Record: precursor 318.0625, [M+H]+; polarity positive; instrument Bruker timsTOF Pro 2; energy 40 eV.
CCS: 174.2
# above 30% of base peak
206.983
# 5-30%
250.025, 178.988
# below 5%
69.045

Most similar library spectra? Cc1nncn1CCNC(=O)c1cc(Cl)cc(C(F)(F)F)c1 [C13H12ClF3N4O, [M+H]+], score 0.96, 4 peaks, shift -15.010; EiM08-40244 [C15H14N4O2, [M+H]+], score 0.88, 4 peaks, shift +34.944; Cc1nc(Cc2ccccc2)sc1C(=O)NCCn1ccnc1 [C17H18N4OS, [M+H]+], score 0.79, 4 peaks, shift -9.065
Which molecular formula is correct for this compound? C13H11ClF3N3O
Which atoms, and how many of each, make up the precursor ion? C13H12ClF3N3O+
Unsaturation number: 8
Canonical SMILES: O=C(NCCn1ccnc1)c1cc(Cl)cc(C(F)(F)F)c1
